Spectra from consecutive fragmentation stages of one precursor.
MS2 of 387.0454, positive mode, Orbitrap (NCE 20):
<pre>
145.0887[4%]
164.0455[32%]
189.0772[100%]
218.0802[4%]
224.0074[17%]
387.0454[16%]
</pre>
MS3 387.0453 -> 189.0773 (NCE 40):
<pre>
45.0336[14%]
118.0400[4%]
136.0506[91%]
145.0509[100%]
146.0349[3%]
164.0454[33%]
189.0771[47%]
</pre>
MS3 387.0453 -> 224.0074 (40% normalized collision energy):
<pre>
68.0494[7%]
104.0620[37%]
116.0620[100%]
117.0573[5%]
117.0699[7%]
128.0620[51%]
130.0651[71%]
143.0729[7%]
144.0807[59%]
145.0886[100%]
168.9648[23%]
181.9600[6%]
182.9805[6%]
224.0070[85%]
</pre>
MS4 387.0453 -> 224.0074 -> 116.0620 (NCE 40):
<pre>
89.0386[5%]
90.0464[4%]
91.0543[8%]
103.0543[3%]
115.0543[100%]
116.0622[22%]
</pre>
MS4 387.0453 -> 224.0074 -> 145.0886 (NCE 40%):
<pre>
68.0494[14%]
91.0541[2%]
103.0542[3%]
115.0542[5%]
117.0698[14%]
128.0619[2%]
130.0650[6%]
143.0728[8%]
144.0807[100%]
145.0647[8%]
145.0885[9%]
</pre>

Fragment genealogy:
C17H16BrN4O2+ -(C8H7BrO)-> C9H9N4O+
C17H16BrN4O2+ -(C7H5N3O2)-> C10H11BrN+ -(CH3BrN)-> C9H8+
C17H16BrN4O2+ -(C7H5N3O2)-> C10H11BrN+ -(Br)-> C10H11N+
Adduct: [M+H]+
Formula: C17H15BrN4O2
Smiles: O=C(c1ccc2[nH]cnc2n1)N1CCOC(c2ccc(Br)cc2)C1
